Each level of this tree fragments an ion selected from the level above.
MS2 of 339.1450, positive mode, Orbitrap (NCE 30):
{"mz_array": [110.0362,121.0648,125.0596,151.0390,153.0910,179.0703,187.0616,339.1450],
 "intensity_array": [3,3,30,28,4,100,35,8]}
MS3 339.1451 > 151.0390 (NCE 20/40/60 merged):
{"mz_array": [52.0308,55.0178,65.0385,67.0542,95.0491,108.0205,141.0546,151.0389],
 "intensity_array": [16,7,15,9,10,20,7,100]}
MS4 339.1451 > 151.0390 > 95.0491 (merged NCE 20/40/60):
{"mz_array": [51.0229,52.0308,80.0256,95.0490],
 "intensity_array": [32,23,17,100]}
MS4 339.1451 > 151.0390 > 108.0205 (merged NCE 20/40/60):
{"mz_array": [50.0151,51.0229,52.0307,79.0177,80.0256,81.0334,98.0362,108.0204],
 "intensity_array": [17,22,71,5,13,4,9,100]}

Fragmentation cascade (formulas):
C18H19N4O3+ -(C10H12N4)-> C8H7O3+ -(C2O2)-> C6H7O+
C18H19N4O3+ -(C10H12N4)-> C8H7O3+ -(C2H3O)-> C6H4O2+
{"adduct": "[M+H]+", "formula": "C18H18N4O3", "smiles": "CCOc1ccc(C(=O)Nc2cccc(-c3ncn[nH]3)c2)cc1OC"}
